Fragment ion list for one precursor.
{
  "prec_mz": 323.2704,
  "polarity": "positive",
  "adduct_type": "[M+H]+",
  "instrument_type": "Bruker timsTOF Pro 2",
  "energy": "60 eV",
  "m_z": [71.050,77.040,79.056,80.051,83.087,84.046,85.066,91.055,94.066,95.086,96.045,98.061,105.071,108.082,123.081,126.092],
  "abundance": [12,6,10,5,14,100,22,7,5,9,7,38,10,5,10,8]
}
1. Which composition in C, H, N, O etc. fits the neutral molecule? C19H34N2O2
2. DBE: 4
3. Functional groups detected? lactam; secondary amine
4. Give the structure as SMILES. CC(CCC1CCCCC1)NC1CCC(=O)NC1C1CCCO1
